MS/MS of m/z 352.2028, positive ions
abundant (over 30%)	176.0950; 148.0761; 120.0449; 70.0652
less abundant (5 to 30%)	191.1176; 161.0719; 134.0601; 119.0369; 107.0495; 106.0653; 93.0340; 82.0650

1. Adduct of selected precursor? [M+H]+
2. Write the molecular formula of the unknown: C21H25N3O2
3. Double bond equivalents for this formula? 11
4. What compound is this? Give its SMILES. O=C(CN1CCN(c2ccccc2O)CC1)N1CCCc2ccccc21
5. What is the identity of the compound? 2-[4-(2-hydroxyphenyl)piperazin-1-yl]-1-(1,2,3,4-tetrahydroquinolin-1-yl)ethan-1-one
6. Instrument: Bruker timsTOF Pro 2
7. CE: 60 eV
8. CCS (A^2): 191.5
